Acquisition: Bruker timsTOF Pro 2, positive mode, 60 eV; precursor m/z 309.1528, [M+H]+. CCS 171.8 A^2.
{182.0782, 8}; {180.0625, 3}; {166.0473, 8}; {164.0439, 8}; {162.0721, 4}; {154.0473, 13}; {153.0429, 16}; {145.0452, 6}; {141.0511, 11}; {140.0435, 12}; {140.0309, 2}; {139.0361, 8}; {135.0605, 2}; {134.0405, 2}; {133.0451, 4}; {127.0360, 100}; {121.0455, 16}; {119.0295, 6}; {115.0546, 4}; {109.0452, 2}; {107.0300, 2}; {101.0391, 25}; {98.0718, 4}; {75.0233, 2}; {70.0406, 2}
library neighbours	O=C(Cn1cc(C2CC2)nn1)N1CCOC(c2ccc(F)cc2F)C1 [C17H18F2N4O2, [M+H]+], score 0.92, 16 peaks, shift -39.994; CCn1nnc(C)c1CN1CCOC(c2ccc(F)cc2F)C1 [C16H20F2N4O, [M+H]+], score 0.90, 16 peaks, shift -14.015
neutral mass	308.1449
formula	C15H18F2N4O
name	2-(2,4-difluorophenyl)-4-[(1-ethyl-1H-1,2,3-triazol-5-yl)methyl]morpholine
smiles	CCn1nncc1CN1CCOC(c2ccc(F)cc2F)C1
